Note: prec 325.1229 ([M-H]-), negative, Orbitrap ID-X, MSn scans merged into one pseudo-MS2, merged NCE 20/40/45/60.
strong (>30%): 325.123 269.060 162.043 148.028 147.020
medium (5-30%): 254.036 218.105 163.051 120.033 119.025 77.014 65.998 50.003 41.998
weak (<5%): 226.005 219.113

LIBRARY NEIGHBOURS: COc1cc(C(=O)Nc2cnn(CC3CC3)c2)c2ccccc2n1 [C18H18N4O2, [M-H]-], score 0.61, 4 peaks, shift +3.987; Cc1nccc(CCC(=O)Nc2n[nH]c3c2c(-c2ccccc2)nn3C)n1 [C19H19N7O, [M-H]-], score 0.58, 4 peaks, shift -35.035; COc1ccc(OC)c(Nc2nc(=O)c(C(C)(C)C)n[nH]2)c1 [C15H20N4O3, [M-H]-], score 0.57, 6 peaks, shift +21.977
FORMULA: C15H22N2O4S
PRECURSOR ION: C15H21N2O4S-
FRAGMENTS: 269.060 C11H13N2O4S-; 163.051 C8H7N2O2-; 162.043 C8H6N2O2-
SMILES: CC(C)S(=O)(=O)Nc1ccc2c(c1)OCC(C)(C)C(=O)N2C
